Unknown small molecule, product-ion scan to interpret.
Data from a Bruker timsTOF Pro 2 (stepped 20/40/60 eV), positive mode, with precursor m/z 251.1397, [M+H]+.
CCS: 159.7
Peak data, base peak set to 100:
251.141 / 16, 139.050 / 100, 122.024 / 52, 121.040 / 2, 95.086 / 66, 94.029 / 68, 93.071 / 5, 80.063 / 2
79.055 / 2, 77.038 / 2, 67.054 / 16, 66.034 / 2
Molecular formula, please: C13H18N2O3. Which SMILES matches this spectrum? O=C(NC1CCC(CO)CC1)c1ncccc1O.
